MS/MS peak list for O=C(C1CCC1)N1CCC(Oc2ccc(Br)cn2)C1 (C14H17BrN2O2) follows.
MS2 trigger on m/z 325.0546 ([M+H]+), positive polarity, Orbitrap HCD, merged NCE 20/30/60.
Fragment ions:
- mz 55.0540 abund 0.22 [C4H7+]
- mz 70.0649 abund 1.00 [C4H8N+]
- mz 83.0490 abund 0.04 [C5H7O+]
- mz 124.0754 abund 0.13 [C7H10NO+]
- mz 152.1068 abund 0.49 [C9H14NO+]
- mz 173.9549 abund 0.13 [C5H5BrNO+]
- mz 225.9863 abund 0.03 [C9H9BrNO+]
- mz 243.0127 abund 0.09 [C9H12BrN2O+]
- mz 325.0543 abund 0.27 [C14H18BrN2O2+]
